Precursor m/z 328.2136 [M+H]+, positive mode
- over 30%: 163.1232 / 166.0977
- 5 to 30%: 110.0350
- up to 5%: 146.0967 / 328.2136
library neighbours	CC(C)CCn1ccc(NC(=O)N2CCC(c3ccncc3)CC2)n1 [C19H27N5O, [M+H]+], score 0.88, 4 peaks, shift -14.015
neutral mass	327.2059
candidate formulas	C18H25N5O (+1.3 ppm), C14H30FNO6 (+1.9 ppm), C10H29N7O3S (+3.3 ppm); 8 CHNOPSFCl formulas within 5 ppm
formula	C18H25N5O
fragments	166.0977 C8H12N3O+, 163.1232 C10H15N2+, 110.0350 C4H4N3O+
smiles	CN1CCN(C(=O)Nc2cnn(C(C)(C)C)c2)Cc2ccccc21
name	N-(1-tert-butyl-1H-pyrazol-4-yl)-1-methyl-2,3,4,5-tetrahydro-1H-1,4-benzodiazepine-4-carboxamide
instrument	Orbitrap ID-X
collision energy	NCE 15
